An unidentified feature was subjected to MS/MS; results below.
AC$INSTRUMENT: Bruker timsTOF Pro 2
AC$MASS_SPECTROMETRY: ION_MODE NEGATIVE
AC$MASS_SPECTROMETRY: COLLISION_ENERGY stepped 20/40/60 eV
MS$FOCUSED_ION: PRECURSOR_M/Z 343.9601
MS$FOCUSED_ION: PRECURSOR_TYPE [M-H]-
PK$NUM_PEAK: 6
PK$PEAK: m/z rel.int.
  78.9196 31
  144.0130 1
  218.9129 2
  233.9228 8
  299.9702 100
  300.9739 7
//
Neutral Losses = CO2 (carbon dioxide) to 299.9702
Formula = C12H12BrNO4S
Smiles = O=C(O)c1ccc(Br)cc1S(=O)(=O)NC1C=CCC1
Name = 4-bromo-2-[(cyclopent-2-en-1-yl)sulfamoyl]benzoic acid
